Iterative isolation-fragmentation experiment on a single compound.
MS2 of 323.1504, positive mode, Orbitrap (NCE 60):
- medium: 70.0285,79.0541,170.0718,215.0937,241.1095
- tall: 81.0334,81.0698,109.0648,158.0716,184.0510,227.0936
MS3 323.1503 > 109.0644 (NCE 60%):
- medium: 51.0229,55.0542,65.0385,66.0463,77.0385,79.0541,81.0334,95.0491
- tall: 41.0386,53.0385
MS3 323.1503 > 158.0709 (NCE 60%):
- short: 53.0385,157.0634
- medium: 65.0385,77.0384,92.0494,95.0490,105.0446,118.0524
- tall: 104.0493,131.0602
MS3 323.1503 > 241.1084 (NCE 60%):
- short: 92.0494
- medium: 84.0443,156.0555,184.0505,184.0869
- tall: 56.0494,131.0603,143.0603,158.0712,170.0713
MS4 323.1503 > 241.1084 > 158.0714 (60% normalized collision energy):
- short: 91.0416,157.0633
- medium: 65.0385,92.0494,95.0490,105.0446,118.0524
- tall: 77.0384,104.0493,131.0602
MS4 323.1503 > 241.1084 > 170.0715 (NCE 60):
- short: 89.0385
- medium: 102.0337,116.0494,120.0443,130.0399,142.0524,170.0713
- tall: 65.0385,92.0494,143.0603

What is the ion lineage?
C18H19N4O2+ -(C11H10N4O)-> C7H9O+
C18H19N4O2+ -(C9H11NO2)-> C9H8N3+
C18H19N4O2+ -(C5H6O)-> C13H13N4O+ -(C4H5NO)-> C9H8N3+
C18H19N4O2+ -(C5H6O)-> C13H13N4O+ -(C3H5NO)-> C10H8N3+
Which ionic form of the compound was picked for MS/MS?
[M+H]+
Formula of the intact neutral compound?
C18H18N4O2
Compound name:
4-(1H-benzimidazol-2-yl)-1-[1-(furan-2-yl)propan-2-yl]-5-imino-2,5-dihydro-1H-pyrrol-3-ol
Connectivity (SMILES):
CC(Cc1ccco1)N1CC(O)=C(c2nc3ccccc3[nH]2)C1=N
